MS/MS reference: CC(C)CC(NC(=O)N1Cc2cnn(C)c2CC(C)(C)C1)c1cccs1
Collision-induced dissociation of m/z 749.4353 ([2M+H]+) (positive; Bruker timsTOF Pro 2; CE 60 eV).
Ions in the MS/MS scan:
large: 97.011 109.077 206.130 375.222
medium: 137.106 153.073 180.148
small: 163.121 180.152 291.221
CCS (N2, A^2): 280.2
